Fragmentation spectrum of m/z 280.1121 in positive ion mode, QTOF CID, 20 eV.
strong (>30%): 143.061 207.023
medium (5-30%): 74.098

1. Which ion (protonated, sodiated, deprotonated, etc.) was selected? [M+H]+
2. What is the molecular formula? C13H17N3O2S
3. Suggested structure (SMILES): CCN(CC)S(=O)(=O)Nc1cccc2cccnc12
